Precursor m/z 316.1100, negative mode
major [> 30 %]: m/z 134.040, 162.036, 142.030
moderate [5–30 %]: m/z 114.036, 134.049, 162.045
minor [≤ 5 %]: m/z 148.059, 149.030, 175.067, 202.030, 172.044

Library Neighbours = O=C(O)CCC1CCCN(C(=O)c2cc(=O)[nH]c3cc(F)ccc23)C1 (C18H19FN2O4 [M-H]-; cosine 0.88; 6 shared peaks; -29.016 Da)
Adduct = [M-H]-
Formula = C16H16FN3O3
Smiles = CC1CN(C(=O)c2cc(=O)[nH]c3cc(F)ccc23)CC1C(N)=O
Instrument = Bruker timsTOF Pro 2
Collision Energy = 60 eV
Ccs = 174.0
